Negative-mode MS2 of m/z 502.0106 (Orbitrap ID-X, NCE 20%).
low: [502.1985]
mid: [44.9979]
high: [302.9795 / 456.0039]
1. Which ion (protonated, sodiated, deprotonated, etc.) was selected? [M+HCOO]-
2. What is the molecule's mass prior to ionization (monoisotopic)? 457.0129
3. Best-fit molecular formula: C17H20BrN3O3S2
4. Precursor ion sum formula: C18H21BrN3O5S2-
5. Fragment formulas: 456.0039 C17H19BrN3O3S2-
6. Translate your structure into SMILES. CC(NC(=O)N1CCN(S(=O)(=O)c2cccc(Br)c2)CC1)c1cccs1
